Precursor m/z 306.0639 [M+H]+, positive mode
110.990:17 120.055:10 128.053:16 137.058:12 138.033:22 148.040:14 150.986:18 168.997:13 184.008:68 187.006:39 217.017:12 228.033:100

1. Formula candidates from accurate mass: C11H15NO7S (-1.0 ppm), C9H13Cl2N7O (+2.5 ppm), C8H15F3N3O2PS (-2.8 ppm), C12H8F5N3O (-7.0 ppm), C9H8N9O2P (+9.1 ppm); 58 CHNOPSFCl formulas within 10 ppm
2. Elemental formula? C11H15NO7S
3. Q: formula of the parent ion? C11H16NO7S+
4. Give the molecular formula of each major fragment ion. 228.033 C9H10NO4S+; 187.006 C7H7O4S+; 184.008 C7H6NO3S+; 168.997 C7H5O3S+; 110.990 C5H3OS+
5. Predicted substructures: carboxylic acid; ester; methoxy; sulfonamide; furan
6. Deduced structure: COC(=O)c1c(C)oc(C)c1S(=O)(=O)NC(C)C(=O)O
7. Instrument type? Bruker timsTOF Pro 2
8. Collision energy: 40 eV
9. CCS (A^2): 171.3
